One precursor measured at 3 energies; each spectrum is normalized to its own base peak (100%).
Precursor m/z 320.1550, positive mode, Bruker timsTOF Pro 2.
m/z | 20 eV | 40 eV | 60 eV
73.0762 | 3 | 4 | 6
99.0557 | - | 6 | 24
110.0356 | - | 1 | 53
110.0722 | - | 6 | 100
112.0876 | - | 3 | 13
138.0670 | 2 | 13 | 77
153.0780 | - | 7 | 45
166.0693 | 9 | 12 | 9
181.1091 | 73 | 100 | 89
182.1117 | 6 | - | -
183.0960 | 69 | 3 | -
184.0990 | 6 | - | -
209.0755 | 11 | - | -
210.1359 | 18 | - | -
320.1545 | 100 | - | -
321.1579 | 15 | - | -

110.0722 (C5H8N3+) becomes the base peak at high energy, while 320.1545 (C15H22N5OS+) holds that role at low energy.
ADDUCT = [M+H]+
FRAGMENTS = 210.1359 C9H16N5O+, 209.0755 C10H13N2OS+, 183.0960 C9H15N2S+, 181.1091 C8H13N4O+, 166.0693 C9H12NS+, 153.0780 C6H9N4O+, 138.0670 C6H8N3O+, 112.0876 C5H10N3+
FORMULA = C15H21N5OS
NAME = 3-(1-ethyl-1H-pyrazol-4-yl)-1-(2-{4H,5H,6H,7H-thieno[3,2-c]pyridin-5-yl}ethyl)urea
SMILES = CCn1cc(NC(=O)NCCN2CCc3sccc3C2)cn1
